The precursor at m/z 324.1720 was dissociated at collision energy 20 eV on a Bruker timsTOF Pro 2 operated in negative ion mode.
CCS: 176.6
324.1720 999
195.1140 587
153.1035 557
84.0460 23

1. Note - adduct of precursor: [M-H]-
2. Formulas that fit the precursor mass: C19H23N3O2 (+0.8 ppm), C16H27ClF3N (+2.7 ppm), C12H20FN9O (+5.5 ppm), C15H29ClFNO3 (-8.4 ppm); 28 CHNOPSFCl formulas within 10 ppm
3. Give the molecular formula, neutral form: C19H23N3O2
4. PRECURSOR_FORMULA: C19H22N3O2-
5. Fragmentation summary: 195.1140 C10H15N2O2-, 153.1035 C8H13N2O-
6. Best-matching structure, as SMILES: O=C(CCc1c[nH]c2ccccc12)N1CCN(C(=O)C2CC2)CC1
7. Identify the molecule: 1-(4-cyclopropanecarbonylpiperazin-1-yl)-3-(1H-indol-3-yl)propan-1-one
